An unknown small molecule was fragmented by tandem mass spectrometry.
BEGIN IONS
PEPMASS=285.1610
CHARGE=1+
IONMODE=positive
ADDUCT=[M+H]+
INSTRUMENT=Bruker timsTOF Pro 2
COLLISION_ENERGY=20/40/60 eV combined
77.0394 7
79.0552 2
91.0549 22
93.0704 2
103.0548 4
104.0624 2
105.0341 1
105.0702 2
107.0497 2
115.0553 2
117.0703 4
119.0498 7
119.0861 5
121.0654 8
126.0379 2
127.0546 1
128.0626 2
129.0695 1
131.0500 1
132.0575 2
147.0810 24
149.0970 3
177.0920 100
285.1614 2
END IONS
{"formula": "C17H20N2O2", "smiles": "C1(C)Cc2cc(OC)c(CNCc3ccncc3)cc2O1"}
